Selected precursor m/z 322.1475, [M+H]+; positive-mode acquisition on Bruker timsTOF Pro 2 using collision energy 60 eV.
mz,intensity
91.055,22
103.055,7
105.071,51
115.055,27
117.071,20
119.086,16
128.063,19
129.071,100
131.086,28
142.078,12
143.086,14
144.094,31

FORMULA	C17H23NO3S
SMILES	Cc1cccc2c1CC(C)(C)N(C(=O)CS(=O)(=O)C1CC1)C2
NAME	2-(cyclopropanesulfonyl)-1-(3,3,5-trimethyl-1,2,3,4-tetrahydroisoquinolin-2-yl)ethan-1-one
